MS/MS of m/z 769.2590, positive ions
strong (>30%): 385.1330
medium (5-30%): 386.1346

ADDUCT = [2M+H]+
FORMULA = C19H20N4O3S
FRAGMENTS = 385.1330 C19H21N4O3S+
RDBE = 12
INSTRUMENT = Bruker timsTOF Pro 2
COLLISION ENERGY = 40 eV
CCS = 266.9
